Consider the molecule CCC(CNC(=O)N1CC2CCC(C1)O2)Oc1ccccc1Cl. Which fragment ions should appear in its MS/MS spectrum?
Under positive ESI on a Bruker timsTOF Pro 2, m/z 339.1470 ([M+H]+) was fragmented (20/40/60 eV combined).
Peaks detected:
[m/z 77.0396 intensidad 2 | m/z 79.0550 intensidad 4 | m/z 82.0296 intensidad 29 | m/z 96.0815 intensidad 16 | m/z 98.0606 intensidad 2 | m/z 114.0920 intensidad 42 | m/z 140.0711 intensidad 100 | m/z 211.1447 intensidad 97 | m/z 339.1478 intensidad 44]
CCS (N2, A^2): 179.3
